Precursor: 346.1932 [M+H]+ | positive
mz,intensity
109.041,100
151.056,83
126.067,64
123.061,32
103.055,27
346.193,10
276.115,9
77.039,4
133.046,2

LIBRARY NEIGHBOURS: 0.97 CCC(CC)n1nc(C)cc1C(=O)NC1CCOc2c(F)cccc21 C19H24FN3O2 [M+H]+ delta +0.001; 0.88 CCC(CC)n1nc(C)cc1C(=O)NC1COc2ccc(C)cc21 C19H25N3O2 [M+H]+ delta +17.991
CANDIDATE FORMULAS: C19H24FN3O2 (+1.9 ppm), C11H29ClFN7S (-5.4 ppm), C17H23F4N3 (+9.0 ppm), C15H20FN9 (+9.7 ppm), C18H32ClNOS (-9.8 ppm); 41 CHNOPSFCl formulas within 10 ppm
FORMULA: C19H24FN3O2
PRECURSOR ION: C19H25FN3O2+
SMILES: CCC(CC)n1nc(C)cc1C(=O)NC1CCOc2ccc(F)cc21
INSTRUMENT: Bruker timsTOF Pro 2
COLLISION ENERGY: stepped 20/40/60 eV
CCS: 187.9
